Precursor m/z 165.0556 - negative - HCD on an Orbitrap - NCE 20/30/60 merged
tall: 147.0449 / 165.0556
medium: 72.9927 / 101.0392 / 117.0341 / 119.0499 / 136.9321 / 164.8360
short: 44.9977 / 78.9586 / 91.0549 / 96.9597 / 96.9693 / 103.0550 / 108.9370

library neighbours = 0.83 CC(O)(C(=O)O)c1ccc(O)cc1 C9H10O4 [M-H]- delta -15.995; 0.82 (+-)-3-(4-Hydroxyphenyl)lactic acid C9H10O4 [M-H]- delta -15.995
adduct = [M-H]-
formula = C9H10O3
fragments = 147.0449 C9H7O2-; 119.0499 C8H7O-; 101.0392 C8H5-; 91.0549 C7H7-; 72.9927 C2HO3-
class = Phenylpropanoic acids
smiles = O=C(O)C(O)Cc1ccccc1
name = DL-3-Phenyllactic acid
reported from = Grosmannia huntii, Grosmannia crassivaginata
